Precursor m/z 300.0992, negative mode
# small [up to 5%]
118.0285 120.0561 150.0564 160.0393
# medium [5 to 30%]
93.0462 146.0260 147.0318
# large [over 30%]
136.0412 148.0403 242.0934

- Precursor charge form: [M-H]-
- Neutral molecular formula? C15H15N3O4
- For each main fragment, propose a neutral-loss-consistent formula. 242.0934 C13H12N3O2-, 148.0403 C8H6NO2-, 147.0318 C8H5NO2-, 146.0260 C8H4NO2-, 136.0412 C7H6NO2-, 93.0462 C5H5N2-
- Common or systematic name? 2-(3-{1H,4H,5H,6H,7H-pyrazolo[4,3-c]pyridine-5-carbonyl}phenoxy)acetic acid
- SMILES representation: O=C(O)COc1cccc(C(=O)N2CCc3[nH]ncc3C2)c1
- Instrument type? Bruker timsTOF Pro 2
- Collision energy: 40 eV
- CCS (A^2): 165.1
